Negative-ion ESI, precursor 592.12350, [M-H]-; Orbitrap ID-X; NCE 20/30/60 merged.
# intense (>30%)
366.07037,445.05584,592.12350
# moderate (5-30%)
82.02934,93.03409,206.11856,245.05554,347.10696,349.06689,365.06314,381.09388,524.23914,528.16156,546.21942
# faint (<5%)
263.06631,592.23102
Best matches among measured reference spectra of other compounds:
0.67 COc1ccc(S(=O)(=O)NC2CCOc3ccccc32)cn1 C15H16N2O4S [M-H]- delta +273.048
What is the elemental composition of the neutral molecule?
C34H27NO5S2
Assign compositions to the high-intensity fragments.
528.16156 C34H26NO3S-, 445.05584 C25H17O4S2-, 381.09388 C25H17O2S-, 366.07037 C24H14O2S-, 365.06314 C24H13O2S-, 93.03409 C6H5O-
Resolved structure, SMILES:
COc1ccc(C(=O)c2ccccc2-c2ccc3c(c2)S(=O)(=O)Cc2cc(C(=O)NCc4ccc(C)cc4)sc2-3)cc1
